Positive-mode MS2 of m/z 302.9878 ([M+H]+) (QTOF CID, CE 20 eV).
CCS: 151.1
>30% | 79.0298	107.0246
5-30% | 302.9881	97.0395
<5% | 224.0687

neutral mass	301.9803
precursor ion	C12H8BrN4O+
fragments	224.0687 C12H8N4O+; 79.0298 C4H3N2+
formula	C12H7BrN4O
rdbe	11
smiles	Brc1ccccc1-c1noc(-c2cnccn2)n1
